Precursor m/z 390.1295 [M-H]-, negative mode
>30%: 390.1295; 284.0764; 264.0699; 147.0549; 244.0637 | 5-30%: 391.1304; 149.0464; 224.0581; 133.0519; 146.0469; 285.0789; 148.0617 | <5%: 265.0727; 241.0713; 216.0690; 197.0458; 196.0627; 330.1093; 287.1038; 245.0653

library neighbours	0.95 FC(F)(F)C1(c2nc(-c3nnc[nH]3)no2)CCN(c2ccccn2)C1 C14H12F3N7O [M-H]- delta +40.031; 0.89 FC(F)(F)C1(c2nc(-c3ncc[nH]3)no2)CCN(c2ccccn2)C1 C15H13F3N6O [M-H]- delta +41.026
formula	C17H16F3N7O
smiles	FC(F)(F)C1(c2nc(-c3nnc(C4CC4)[nH]3)no2)CCN(c2ccccn2)C1
instrument	Bruker timsTOF Pro 2
collision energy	stepped 20/40/60 eV
ccs	201.1
